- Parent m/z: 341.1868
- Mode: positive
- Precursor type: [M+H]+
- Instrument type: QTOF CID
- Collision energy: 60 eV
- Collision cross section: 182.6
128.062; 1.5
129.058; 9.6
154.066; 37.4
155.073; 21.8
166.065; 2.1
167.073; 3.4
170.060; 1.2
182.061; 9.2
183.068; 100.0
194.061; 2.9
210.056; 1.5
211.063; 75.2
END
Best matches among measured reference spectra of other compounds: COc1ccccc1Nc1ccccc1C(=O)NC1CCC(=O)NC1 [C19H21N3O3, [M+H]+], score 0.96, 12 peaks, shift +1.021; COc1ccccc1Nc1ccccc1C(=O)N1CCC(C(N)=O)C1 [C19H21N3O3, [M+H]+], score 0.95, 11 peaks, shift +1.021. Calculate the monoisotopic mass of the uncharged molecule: 340.1787. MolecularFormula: C20H24N2O3. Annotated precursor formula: C20H25N2O3+. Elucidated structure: COc1ccccc1Nc1ccccc1C(=O)N1CC(C)C(CO)C1.
